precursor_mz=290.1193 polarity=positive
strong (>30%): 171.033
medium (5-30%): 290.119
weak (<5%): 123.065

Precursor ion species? [M+Na]+. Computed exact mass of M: 267.1293. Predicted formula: C14H21NO2S. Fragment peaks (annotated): 171.033 C5H10NNaO2S+. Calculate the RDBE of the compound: 5. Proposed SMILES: CCCNC(=O)CS(=O)Cc1cc(C)ccc1C. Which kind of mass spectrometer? Bruker timsTOF Pro 2. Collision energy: 20 eV.
